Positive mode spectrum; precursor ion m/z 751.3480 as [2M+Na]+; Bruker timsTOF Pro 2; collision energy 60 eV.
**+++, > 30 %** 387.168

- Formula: C22H24N2O3
- Major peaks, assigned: 387.168 C22H24N2NaO3+
